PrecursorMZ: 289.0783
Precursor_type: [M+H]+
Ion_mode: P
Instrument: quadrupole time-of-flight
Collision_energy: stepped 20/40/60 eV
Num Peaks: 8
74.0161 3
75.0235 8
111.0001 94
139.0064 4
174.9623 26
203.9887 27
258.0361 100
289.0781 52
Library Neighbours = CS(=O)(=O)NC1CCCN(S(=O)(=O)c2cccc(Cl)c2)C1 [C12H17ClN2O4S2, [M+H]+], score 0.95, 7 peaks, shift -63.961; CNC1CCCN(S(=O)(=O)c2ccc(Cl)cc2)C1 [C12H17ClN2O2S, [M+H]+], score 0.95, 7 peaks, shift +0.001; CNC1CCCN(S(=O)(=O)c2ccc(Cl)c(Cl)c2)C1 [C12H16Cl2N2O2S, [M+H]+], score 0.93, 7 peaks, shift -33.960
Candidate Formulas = C10H13F5N2S (-3.3 ppm), C12H17ClN2O2S (+3.8 ppm), C8H17ClN2O7 (-4.9 ppm), C7H15ClF2N6S (-8.8 ppm), C10H16F3O4P (-9.7 ppm); 53 CHNOPSFCl formulas within 10 ppm
Formula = C12H17ClN2O2S
Precursor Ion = C12H18ClN2O2S+
Groups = secondary amine; sulfonamide; benzene ring; piperidine; aryl chloride
Smiles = CNC1CCCN(S(=O)(=O)c2cccc(Cl)c2)C1
Name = 1-(3-chlorobenzenesulfonyl)-N-methylpiperidin-3-amine
